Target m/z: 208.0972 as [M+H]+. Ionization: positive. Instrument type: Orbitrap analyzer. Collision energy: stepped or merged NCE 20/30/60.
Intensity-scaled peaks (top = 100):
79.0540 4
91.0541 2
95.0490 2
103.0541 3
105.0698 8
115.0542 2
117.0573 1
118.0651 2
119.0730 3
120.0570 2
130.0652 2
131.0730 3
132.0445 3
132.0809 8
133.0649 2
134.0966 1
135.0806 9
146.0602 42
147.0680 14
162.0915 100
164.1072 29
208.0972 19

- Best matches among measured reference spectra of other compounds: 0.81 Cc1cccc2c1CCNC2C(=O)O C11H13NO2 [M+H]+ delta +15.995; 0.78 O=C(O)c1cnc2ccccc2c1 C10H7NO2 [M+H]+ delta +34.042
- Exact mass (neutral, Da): 207.0895
- So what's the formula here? C11H13NO3
- Mass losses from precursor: CO2 (carbon dioxide) to 164.1072; CH2O2 (formic acid (or H2O + CO)) to 162.0915
- Key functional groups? carboxylic acid; methoxy; secondary amine; benzene ring
- Structure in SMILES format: COc1cccc2c1CCNC2C(=O)O
